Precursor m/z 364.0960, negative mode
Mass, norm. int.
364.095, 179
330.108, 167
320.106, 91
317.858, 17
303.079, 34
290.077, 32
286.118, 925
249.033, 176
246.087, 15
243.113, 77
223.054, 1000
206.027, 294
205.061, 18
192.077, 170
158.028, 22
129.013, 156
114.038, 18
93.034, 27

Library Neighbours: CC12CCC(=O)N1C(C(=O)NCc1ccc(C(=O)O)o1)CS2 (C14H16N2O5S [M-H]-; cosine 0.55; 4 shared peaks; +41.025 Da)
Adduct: [M-H]-
Neutral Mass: 365.1045
Formula: C16H19N3O5S
Np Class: Amino acids and Peptides; β-lactams; Penicillins
Smiles: CC1(C)SC2C(NC(=O)C(N)c3ccc(O)cc3)C(=O)N2C1C(=O)O
Name: amoxicillin
Reported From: Podophyllum peltatum, Arundo donax
Instrument: Orbitrap ID-X
Collision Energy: 15% (normalized)
